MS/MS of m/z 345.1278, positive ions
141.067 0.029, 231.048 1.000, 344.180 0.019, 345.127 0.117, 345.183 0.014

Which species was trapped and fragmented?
[M+H]+
What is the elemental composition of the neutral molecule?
C18H20N2O3S
Structure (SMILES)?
C(=O)(NC)C1CN(C(=O)c2cc(-c3ccc(OC)cc3)c(C)s2)C1
MS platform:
Bruker timsTOF Pro 2
CE:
20 eV
Collision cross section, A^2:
264.7
